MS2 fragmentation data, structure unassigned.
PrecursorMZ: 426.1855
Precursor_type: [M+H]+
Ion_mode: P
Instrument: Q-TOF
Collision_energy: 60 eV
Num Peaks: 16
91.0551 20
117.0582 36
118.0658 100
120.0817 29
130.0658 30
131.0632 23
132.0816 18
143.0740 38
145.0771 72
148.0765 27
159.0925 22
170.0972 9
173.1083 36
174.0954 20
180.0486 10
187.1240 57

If [M+H]+ is correct, the neutral compound is 426.1855 - 1.0073 = 425.1782 Da.
formula_candidates=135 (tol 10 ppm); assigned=C23H27N3O3S; error=+2.1 ppm; rdbe=12
Peak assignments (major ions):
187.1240 C12H15N2+, loss of C11H13NO3S
173.1083 C11H13N2+, loss of C12H15NO3S
145.0771 C9H9N2+, loss of C14H19NO3S
143.0740 C10H9N+, loss of C13H19N2O3S
130.0658 C9H8N+, loss of C14H20N2O3S
118.0658 C8H8N+, loss of C15H20N2O3S
117.0582 C8H7N+, loss of C15H21N2O3S
Here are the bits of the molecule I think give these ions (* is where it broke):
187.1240 *N1CC2CCCN2Cc2ccccc21
130.0658 *c1ccc2c(c1)CC(C)N2*
The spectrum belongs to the C23H27N3O3S compound CC(=O)N1c2ccc(S(=O)(=O)N3CC4CCCN4Cc4ccccc43)cc2CC1C.
